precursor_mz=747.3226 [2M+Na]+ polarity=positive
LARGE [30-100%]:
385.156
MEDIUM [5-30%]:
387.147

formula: C19H26N2O3S
rdbe: 8
instrument: Bruker timsTOF Pro 2
collision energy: 40 eV
ccs: 264.1
